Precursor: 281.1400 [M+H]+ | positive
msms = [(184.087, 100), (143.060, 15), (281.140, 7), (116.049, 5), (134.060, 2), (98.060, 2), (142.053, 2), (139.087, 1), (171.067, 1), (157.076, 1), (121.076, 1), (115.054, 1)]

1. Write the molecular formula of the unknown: C16H16N4O
2. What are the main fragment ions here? 143.060 C9H7N2+
3. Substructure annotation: benzene ring, pyrazole, pyrimidine
4. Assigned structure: c1cc(Oc2cc(CC)nc(C)n2)ccc1-n1cccn1
5. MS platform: Orbitrap ID-X
6. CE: NCE 45%
